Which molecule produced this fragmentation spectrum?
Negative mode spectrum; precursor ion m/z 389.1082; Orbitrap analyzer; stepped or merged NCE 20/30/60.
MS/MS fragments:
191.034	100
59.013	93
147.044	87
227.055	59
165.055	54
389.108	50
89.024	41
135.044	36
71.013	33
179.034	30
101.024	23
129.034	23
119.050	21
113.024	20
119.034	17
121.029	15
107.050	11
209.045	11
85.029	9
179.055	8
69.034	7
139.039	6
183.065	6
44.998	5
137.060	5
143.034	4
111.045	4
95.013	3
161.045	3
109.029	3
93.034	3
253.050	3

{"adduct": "[M-H]-", "precursor_ion": "C16H21O11-", "formula": "C16H22O11", "class": "Lipids and lipid-like molecules > Prenol lipids", "groups": "carboxylic acid, alcohol, glycoside", "smiles": "O=C(O)C1=COC(OC2OC(CO)C(O)C(O)C2O)C2C1C=CC2(O)CO", "name": "Monotropein"}
